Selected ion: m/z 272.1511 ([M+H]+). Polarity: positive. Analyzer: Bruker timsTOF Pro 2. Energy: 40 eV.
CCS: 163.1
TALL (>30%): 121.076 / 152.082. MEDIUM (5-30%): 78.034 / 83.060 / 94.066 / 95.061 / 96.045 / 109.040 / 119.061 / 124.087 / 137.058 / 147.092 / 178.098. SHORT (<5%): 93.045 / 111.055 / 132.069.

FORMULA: C14H17N5O
NAME: 4-methoxy-2-[4-(pyridin-2-yl)piperazin-1-yl]pyrimidine
SMILES: COc1ccnc(N2CCN(c3ccccn3)CC2)n1
